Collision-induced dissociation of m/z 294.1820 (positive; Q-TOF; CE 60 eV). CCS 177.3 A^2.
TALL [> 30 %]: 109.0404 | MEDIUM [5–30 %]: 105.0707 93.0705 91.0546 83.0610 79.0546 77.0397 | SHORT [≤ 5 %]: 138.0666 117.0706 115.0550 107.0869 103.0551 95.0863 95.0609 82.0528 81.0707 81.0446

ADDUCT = [M+H]+
FORMULA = C15H23N3O3
SMILES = Cn1nccc1C(=O)NCC1CCC2(CCOCC2)C1O
